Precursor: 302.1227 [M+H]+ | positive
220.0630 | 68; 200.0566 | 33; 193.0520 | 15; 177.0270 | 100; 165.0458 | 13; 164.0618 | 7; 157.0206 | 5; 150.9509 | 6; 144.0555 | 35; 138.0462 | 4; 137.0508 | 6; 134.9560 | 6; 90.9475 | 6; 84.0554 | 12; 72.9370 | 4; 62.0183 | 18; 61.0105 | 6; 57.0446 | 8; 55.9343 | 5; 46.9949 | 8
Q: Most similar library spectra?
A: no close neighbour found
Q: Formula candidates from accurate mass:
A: C7H20FN7OS2 (-0.2 ppm), C12H14F3N5O (+1.3 ppm), C11H25Cl2N3S (+2.7 ppm), C9H16ClN9O (-4.0 ppm); 16 CHNOPSFCl formulas within 5 ppm
Q: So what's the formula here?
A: C12H14F3N5O
Q: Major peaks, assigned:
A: 220.0630 C9H7FN5O+; 177.0270 C6H4F3N2O+; 84.0554 C3H6N3+
Q: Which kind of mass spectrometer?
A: Orbitrap ID-X
Q: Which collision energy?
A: NCE 60
